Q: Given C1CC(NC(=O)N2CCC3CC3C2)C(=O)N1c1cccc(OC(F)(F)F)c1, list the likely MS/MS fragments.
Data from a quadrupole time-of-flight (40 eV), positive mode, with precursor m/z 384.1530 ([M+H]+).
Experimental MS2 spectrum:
strong (>30%): 79.056 81.071 [C6H9+] 106.066 124.077 190.049 244.058 [C11H9F3NO2+] 287.065 [C12H10F3N2O3+]
medium (5-30%): 77.040 96.082 [C6H10N+] 98.098 [C6H12N+] 158.061 201.067 216.064 [C10H9F3NO+] 259.069 [C11H10F3N2O2+] 261.085 [C11H12F3N2O2+]
weak (<5%): 82.066 [C5H8N+] 95.050 188.032 [C8H5F3NO+] 243.074 [C11H10F3N2O+]
Ion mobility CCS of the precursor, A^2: 192.4
